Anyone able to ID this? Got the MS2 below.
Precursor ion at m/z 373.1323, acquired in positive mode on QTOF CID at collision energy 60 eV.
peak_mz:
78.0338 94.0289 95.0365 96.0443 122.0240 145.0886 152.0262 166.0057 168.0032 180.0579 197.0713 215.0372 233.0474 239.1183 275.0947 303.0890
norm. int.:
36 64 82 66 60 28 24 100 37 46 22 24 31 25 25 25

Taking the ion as [M+H]+, the neutral mass is 373.1323 - 1.0073 = 372.1250 Da.
Taking C20H21ClN2O3 from the 113 candidates at 10 ppm (+2.6 ppm error, RDBE 11).
Product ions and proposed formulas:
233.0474 C12H10ClN2O+, loss of C8H12O2
180.0579 C10H11ClN+, loss of C10H11NO3
166.0057 C8H5ClNO+, loss of C12H17NO2
122.0240 C6H4NO2+, loss of C14H18ClNO
96.0443 C5H6NO+, loss of C15H16ClNO2
94.0289 C5H4NO+, loss of C15H18ClNO2
78.0338 C5H4N+, loss of C15H18ClNO3
Answer: C20H21ClN2O3, O=C(c1ccnc(OC2CCOC2)c1)N1CCCCc2c(Cl)cccc21
